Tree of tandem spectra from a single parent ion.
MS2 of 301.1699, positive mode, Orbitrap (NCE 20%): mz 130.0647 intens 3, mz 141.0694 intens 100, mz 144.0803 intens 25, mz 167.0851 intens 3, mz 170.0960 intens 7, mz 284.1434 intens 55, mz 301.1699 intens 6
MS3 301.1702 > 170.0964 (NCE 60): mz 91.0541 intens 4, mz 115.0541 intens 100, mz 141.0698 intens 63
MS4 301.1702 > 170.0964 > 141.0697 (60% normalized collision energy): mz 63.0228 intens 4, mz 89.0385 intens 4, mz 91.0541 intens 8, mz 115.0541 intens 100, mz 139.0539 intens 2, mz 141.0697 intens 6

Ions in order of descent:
C21H21N2+ -(C9H9N)-> C12H12N+ -(CH3N)-> C11H9+
Q: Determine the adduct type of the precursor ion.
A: [M+H]+
Q: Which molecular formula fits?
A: C21H20N2
Q: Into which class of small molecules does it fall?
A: Benzenoids > Naphthalenes
Q: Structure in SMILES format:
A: c1ccc2c(CNCCc3c[nH]c4ccccc34)cccc2c1
Q: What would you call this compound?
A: 2-(1H-indol-3-yl)-N-(naphthalen-1-ylmethyl)ethanamine
